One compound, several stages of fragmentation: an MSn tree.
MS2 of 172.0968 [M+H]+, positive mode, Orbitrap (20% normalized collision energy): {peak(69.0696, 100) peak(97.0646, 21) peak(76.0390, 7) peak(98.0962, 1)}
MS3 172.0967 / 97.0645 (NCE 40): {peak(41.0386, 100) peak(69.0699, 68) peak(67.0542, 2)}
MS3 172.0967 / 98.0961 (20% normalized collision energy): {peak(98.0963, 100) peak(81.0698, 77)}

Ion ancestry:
C8H14NO3+, minus C2H5NO2 gives C6H9O+
C8H14NO3+, minus C2H2O3 gives C6H12N+
Formula:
C8H13NO3
Which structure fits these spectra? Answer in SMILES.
O=C(O)CNC(=O)C1CCCC1
